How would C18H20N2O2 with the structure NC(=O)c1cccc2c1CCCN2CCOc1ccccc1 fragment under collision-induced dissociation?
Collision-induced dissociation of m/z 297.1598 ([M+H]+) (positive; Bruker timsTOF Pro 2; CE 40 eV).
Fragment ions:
203.119 7
186.093 8
176.095 13
175.088 14
160.113 15
159.103 12
159.068 12
158.097 23
158.061 7
145.089 5
132.081 100
131.074 29
130.066 13
118.066 8
117.059 11
Collision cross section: 174.0
